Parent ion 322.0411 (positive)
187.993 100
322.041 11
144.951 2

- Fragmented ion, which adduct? [M+H]+
- Determine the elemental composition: C14H12ClN3O2S
- Which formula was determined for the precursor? C14H13ClN3O2S+
- Identify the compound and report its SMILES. O=C(NCCn1cc(-c2ccoc2)cn1)c1ccc(Cl)s1
- Which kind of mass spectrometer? Orbitrap ID-X
- Collision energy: 20% (normalized)
